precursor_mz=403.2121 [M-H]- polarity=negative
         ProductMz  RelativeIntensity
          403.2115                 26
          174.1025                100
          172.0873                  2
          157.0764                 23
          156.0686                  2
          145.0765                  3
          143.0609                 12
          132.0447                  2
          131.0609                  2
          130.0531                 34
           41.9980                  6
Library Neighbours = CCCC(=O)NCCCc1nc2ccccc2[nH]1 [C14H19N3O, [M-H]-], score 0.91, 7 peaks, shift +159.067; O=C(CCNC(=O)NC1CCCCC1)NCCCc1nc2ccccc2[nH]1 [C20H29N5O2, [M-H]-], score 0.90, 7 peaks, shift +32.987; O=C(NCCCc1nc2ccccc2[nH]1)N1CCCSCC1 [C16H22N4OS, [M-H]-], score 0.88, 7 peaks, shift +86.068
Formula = C24H28N4O2
Fragments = 174.1025 C10H12N3-, 157.0764 C10H9N2-, 130.0531 C8H6N2-
Smiles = CC(C)CC(C(=O)NCCCc1nc2ccccc2[nH]1)N1Cc2ccccc2C1=O
Instrument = Orbitrap ID-X, MSn scans merged into one pseudo-MS2
Collision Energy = stepped or merged NCE 20/40/45/60
